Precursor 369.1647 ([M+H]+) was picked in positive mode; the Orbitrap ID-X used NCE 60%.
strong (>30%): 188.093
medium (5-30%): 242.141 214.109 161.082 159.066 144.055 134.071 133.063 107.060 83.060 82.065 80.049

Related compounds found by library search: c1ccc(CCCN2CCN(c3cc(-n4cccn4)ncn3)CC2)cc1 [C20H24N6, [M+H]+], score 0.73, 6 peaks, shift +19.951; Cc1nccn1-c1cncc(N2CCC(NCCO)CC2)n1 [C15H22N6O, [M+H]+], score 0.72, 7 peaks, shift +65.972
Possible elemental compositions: C16H19F3N6O (+0.5 ppm), C13H29ClN6S2 (-2.6 ppm), C21H21F5 (+2.9 ppm); 40 CHNOPSFCl formulas within 5 ppm
Assigned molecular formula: C16H19F3N6O
Peak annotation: 214.109 C11H12N5+, 188.093 C9H10N5+, 161.082 C8H9N4+
Neutral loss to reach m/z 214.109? C5H8F3NO
Structure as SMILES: Cn1nccc1-c1ccc(N2CCC(C(=O)NCC(F)(F)F)CC2)nn1
